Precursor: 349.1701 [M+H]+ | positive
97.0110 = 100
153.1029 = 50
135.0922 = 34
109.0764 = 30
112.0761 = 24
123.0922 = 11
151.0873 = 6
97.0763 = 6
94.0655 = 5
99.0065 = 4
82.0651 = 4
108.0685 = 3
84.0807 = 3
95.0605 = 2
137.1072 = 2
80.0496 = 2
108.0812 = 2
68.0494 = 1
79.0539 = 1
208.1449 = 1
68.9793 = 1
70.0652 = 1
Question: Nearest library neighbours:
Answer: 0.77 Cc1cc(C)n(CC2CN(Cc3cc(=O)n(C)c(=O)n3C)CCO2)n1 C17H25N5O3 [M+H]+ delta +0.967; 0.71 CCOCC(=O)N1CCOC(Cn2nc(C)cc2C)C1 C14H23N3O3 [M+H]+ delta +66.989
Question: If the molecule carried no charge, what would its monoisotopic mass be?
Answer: 348.1620
Question: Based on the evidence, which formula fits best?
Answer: C17H24N4O2S
Question: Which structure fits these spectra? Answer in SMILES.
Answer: Cc1cc(C)n(CC2CN(CC(=O)NCc3cccs3)CCO2)n1
Question: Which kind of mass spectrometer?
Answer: Bruker timsTOF Pro 2
Question: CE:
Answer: 60 eV
Question: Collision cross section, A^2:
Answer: 180.3
